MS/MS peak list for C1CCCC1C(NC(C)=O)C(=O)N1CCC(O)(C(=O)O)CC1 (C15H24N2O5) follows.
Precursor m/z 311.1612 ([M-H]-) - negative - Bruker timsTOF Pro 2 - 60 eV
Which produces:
Large, > 30 %: 141.103 [C7H13N2O-], 144.066 [C6H10NO3-] | Medium, 5–30 %: 69.035 [C4H5O-], 94.065 [C6H8N-], 98.060 [C5H8NO-], 144.084 | Small, ≤ 5 %: 96.047 [C5H6NO-], 107.050 [C7H7O-], 169.134 [C9H17N2O-]
Collision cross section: 179.2
